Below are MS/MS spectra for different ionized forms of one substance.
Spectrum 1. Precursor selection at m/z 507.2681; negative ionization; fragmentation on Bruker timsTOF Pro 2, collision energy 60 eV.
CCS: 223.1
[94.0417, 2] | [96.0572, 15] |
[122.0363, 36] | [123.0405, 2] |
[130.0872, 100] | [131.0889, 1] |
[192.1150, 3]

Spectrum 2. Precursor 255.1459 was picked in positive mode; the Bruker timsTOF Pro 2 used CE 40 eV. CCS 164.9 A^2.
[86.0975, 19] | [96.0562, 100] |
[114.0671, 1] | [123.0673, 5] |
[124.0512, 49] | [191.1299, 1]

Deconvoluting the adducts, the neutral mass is 254.1377 from 507.2681 as [2M-H]-, 254.1386 from 255.1459 as [M+H]+.
{"formula": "C11H18N4O3", "fragments": "from the [2M-H]- precursor, 130.0872 C6H12NO2-; 122.0363 C5H4N3O-; 96.0572 C4H6N3-", "smiles": "Cc1n[nH]c(CC(=O)NC(CC(C)C)C(=O)O)n1"}
